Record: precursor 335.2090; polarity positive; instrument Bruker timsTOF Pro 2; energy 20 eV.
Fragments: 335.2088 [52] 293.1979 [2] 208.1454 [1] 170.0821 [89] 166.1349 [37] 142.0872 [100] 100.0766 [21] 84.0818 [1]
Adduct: [M+H]+
Which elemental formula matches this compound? C17H26N4O3
2D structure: COC1CC(C(=O)N2CCCC(n3cc(C)cn3)C2)N(C(C)=O)C1
State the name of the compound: 1-[(2R,4S)-4-methoxy-2-[3-(4-methyl-1H-pyrazol-1-yl)piperidine-1-carbonyl]pyrrolidin-1-yl]ethan-1-one
